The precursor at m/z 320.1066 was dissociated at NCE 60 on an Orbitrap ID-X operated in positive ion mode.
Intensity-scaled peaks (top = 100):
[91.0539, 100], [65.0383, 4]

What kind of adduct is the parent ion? [M+H]+. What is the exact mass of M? 319.0991. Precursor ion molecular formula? C15H18N3O3S+. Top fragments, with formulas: 91.0539 C7H7+, 65.0383 C5H5+. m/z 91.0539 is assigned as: C7H7+. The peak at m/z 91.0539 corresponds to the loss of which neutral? C8H11N3O3S. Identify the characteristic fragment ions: 91.0539 = benzyl/tropylium. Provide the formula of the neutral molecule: C15H17N3O3S. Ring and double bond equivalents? 9. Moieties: amide; imide; urea; thioether; benzene ring. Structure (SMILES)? O=C(CN1C(=O)NC2(CCSC2)C1=O)NCc1ccccc1.
